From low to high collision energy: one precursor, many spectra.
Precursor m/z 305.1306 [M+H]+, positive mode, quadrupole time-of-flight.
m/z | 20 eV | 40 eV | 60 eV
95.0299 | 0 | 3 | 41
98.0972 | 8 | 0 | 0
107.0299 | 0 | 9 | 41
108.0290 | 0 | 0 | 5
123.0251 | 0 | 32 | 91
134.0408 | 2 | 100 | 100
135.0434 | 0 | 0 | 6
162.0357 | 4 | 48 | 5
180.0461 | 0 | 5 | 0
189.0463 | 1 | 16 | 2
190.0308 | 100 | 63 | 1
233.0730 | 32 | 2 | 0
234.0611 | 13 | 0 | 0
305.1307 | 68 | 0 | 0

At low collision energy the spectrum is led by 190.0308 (C10H5FNO2+); at high energy, 134.0408 (C8H5FN+) takes over.
{"formula": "C16H17FN2O3", "smiles": "CC1OCCN(C(=O)c2ncoc2-c2ccc(F)cc2)C1C", "name": "4-[5-(4-fluorophenyl)-1,3-oxazole-4-carbonyl]-2,3-dimethylmorpholine"}
